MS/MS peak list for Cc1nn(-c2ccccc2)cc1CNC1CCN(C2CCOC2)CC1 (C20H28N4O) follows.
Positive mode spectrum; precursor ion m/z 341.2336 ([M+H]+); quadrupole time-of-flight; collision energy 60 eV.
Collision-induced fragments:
77.039  25% (C6H5+)
103.055  38%
104.050  7%
118.066  10%
119.061  4% (C7H7N2+)
127.055  4%
128.050  10% (C9H6N+)
128.062  5%
129.046  3%
130.066  58%
132.068  3% (C8H8N2+)
142.066  3% (C10H8N+)
143.061  5% (C9H7N2+)
143.073  4%
144.081  7%
155.061  4% (C10H7N2+)
156.068  14% (C10H8N2+)
169.077  6% (C11H9N2+)
170.084  6% (C11H10N2+)
171.092  100% (C11H11N2+)
CCS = 182.3
